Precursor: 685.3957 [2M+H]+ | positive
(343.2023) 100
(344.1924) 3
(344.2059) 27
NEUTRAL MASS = 342.1943
FORMULA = C20H26N2O3
FRAGMENTS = 343.2023 C20H27N2O3+
INSTRUMENT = Bruker timsTOF Pro 2
COLLISION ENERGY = 20/40/60 eV combined
CCS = 269.3
